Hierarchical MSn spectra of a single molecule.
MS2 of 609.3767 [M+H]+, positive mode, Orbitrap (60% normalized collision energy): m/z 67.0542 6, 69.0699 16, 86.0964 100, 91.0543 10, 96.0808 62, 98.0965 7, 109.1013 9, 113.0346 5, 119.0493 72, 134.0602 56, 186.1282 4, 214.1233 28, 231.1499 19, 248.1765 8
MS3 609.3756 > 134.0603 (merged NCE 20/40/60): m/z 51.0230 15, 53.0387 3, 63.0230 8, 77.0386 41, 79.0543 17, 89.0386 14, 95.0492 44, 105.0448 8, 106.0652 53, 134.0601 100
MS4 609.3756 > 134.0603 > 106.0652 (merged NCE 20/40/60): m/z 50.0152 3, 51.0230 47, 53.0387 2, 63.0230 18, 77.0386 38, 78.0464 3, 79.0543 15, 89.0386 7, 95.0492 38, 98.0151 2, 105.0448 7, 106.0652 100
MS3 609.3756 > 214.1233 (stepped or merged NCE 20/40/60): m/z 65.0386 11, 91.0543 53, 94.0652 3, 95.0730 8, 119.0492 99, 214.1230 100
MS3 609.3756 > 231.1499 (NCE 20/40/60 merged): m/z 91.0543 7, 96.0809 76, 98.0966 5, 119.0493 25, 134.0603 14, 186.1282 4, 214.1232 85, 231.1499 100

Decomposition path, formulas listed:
C33H49N6O5+ -(C25H41N5O4)-> C8H8NO+ -(CO)-> C7H8N+
C33H49N6O5+ -(C19H33N5O4)-> C14H16NO+
C33H49N6O5+ -(C19H30N4O4)-> C14H19N2O+
{"formula": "C33H48N6O5", "smiles": "CCC(C)C(NC(=O)C(CC1CCCCC1)NC(=O)c1ccno1)C(=O)NCc1cccc(C(=O)N2CCC(CN)CC2)c1"}
